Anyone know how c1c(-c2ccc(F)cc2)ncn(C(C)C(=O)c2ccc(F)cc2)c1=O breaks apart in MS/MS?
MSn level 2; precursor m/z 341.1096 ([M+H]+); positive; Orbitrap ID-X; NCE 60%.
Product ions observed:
m/z | int (%) | Ion
70.029 | 12.7 | 
103.054 | 39.5 | C8H7+
121.045 | 43.0 | C8H6F+
123.024 | 28.2 | C7H4FO+
123.060 | 49.2 | C8H8F+
147.024 | 20.6 | 
164.050 | 67.4 | 
191.061 | 100.0 | C10H8FN2O+
